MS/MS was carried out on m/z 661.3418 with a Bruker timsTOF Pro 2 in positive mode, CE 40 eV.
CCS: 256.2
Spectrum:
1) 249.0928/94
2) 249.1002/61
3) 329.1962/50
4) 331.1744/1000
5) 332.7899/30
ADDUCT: [2M+H]+
FORMULA: C15H21F3N4O
